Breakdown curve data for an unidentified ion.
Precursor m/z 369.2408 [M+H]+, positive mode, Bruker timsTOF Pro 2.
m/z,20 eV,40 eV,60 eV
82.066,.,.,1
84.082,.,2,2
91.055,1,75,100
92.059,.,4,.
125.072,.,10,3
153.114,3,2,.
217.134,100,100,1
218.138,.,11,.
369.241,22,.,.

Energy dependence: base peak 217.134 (C13H17N2O+) at low CE -> 91.055 (C7H7+) at high CE.
fragments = 217.134 C13H17N2O+, 125.072 C6H9N2O+, 91.055 C7H7+
formula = C20H28N6O
smiles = C1CCN(C(=O)NCC2CCN(Cc3ccccc3)C2)CC1n1cncn1
name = N-[(1-benzylpyrrolidin-3-yl)methyl]-3-(1H-1,2,4-triazol-1-yl)piperidine-1-carboxamide
